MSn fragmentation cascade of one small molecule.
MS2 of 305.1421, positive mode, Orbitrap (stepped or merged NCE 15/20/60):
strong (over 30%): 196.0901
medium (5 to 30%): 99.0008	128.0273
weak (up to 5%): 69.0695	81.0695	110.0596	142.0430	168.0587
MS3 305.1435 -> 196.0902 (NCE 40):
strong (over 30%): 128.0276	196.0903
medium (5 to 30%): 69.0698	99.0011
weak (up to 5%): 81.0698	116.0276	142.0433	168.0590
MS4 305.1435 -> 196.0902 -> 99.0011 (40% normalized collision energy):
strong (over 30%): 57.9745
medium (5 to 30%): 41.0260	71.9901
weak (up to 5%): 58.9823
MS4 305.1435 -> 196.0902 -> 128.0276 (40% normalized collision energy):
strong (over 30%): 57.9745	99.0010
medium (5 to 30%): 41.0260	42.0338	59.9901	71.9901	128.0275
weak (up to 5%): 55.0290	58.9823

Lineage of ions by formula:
C15H21N4OS+ -(C6H7NO)-> C9H14N3S+ -(C6H11N)-> C3H3N2S+
C15H21N4OS+ -(C6H7NO)-> C9H14N3S+ -(C5H8)-> C4H6N3S+
Adduct	[M+H]+
Formula	C15H20N4OS
Smiles	Cc1cc(OCC2CCN(c3nnc(C)s3)CC2)ccn1
